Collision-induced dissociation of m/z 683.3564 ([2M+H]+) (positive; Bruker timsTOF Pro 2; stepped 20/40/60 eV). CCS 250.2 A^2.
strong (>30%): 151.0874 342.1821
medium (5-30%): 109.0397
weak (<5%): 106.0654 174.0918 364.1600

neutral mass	341.1739
formula	C19H23N3O3
fragments	342.1821 C19H24N3O3+, 151.0874 C8H11N2O+, 109.0397 C5H5N2O+
name	(5-oxo-1-phenylpyrrolidin-3-yl)methyl 5-methyl-1-(propan-2-yl)-1H-pyrazole-4-carboxylate
smiles	Cc1c(C(=O)OCC2CC(=O)N(c3ccccc3)C2)cnn1C(C)C
